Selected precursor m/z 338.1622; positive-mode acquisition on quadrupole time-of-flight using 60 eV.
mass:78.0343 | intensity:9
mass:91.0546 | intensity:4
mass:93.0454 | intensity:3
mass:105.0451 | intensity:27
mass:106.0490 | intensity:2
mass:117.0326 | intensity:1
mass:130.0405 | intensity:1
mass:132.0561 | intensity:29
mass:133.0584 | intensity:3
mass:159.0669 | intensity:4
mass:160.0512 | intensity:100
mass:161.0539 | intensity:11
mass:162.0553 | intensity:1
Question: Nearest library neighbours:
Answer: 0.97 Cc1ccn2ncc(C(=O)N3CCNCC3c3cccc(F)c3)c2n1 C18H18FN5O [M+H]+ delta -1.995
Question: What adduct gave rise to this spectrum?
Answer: [M+H]+
Question: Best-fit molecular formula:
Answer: C18H19N5O2
Question: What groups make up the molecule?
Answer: amide; benzene ring; pyrazole; pyrimidine
Question: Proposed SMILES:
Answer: c1cc(C)nc2c(C(=O)NCCNC(=O)Cc3ccccc3)cnn12
Question: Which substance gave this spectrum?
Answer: N-[2-({5-methylpyrazolo[1,5-a]pyrimidin-3-yl}formamido)ethyl]-2-phenylacetamide
